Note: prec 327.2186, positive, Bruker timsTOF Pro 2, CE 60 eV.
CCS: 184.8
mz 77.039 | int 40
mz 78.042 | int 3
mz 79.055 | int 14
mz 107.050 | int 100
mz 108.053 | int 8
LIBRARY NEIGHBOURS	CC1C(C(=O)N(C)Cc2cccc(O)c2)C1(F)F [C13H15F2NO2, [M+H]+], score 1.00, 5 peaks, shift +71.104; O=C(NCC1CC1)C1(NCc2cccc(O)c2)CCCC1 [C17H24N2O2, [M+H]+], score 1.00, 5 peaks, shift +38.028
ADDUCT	[M+H]+
FORMULA	C19H26N4O
FRAGMENTS	107.050 C7H7O+; 79.055 C6H7+; 77.039 C6H5+
RDBE	9
SMILES	O(c1cccc(CN2CCC(n3cncn3)CC2)c1)C1CCCC1
NAME	1-{[3-(cyclopentyloxy)phenyl]methyl}-4-(1H-1,2,4-triazol-1-yl)piperidine
